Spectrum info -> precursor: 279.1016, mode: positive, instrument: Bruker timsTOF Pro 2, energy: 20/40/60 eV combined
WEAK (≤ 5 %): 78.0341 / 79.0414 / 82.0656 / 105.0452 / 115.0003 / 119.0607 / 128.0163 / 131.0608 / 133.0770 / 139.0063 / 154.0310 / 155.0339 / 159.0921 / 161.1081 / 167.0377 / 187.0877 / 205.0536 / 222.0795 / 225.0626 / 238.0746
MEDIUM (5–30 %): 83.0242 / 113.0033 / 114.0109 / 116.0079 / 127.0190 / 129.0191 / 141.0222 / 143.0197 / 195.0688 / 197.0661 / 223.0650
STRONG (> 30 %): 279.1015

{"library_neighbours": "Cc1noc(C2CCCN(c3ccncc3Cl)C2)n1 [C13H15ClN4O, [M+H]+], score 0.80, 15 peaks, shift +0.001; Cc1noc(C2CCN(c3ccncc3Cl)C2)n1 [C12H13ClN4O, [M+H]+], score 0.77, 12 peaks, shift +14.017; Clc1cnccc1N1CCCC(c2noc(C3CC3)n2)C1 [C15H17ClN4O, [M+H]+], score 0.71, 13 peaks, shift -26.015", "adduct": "[M+H]+", "formula": "C13H15ClN4O", "fragments": "195.0688 C10H12ClN2+, 141.0222 C6H6ClN2+, 114.0109 C5H5ClN+", "groups": "pyridine; piperidine; aryl chloride", "smiles": "Cc1noc(C2CCN(c3ccncc3Cl)CC2)n1", "name": "3-chloro-4-[4-(3-methyl-1,2,4-oxadiazol-5-yl)piperidin-1-yl]pyridine"}
